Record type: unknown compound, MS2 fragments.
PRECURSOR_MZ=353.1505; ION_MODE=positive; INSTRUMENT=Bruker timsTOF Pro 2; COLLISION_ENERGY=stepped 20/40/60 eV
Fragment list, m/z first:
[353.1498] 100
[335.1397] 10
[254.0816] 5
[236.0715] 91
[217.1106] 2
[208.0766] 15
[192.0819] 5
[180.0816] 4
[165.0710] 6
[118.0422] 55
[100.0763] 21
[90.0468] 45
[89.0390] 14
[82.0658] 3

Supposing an [M+H]+ ion, M works out to 353.1505 - 1.0073 = 352.1432 Da.
The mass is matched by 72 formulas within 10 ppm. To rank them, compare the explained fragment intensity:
C20H20N2O4 +2.6 ppm, 100%
C10H18F2N8O4 +3.7 ppm, 100%
C11H22FN6O4P +2.3 ppm, 98%
C18H17FN6O -4.4 ppm, 98%
Result: C20H20N2O4 (+2.6 ppm, RDBE 12). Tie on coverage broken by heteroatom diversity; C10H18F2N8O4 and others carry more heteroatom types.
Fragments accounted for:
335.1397 C20H19N2O3+, loss of water (H2O)
236.0715 C15H10NO2+, loss of C5H11NO2
208.0766 C14H10NO+, loss of C6H11NO3
192.0819 C14H10N+, loss of C6H11NO4
165.0710 C13H9+, loss of C7H12N2O4
118.0422 C8H6O+, loss of C12H15N2O3
100.0763 C5H10NO+, loss of C15H11NO3
90.0468 C7H6+, loss of C13H15N2O4
89.0390 C7H5+, loss of C13H16N2O4
Which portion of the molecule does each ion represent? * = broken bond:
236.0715 *C(=O)c1cccc(COc2ccccc2C#N)c1
208.0766 *c1cccc(COc2ccccc2C#N)c1
118.0422 *Cc1cccc(C(*)=O)c1
90.0468 *Cc1cccc(*)c1
Record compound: 2-({3-[(2S,4R)-4-hydroxy-2-(hydroxymethyl)pyrrolidine-1-carbonyl]phenyl}methoxy)benzonitrile [C20H20N2O4] N#Cc1ccccc1OCc1cccc(C(=O)N2CC(O)CC2CO)c1
